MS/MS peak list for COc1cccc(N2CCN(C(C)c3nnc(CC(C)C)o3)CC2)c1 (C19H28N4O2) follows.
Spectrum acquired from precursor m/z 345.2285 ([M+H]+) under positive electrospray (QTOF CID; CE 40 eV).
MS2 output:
219.1500 | 999 C13H19N2O+; 162.0920 | 533 C10H12NO+; 84.0810 | 497 C5H10N+; 190.1108 | 424 C11H14N2O+; 134.0606 | 104 C8H8NO+; 204.1261 | 67 C12H16N2O+; 150.0919 | 50 C9H12NO+; 176.1076 | 42 C11H14NO+
Ion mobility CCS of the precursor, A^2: 186.8
